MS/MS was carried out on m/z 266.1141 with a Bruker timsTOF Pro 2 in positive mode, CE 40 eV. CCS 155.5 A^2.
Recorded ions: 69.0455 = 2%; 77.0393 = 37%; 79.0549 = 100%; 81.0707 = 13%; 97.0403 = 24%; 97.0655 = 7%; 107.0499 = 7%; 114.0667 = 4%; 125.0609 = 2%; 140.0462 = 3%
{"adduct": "[M+H]+", "formula": "C12H15N3O4", "smiles": "CC(NC(=O)C1(C(=O)O)CC=CCC1)c1ncon1"}
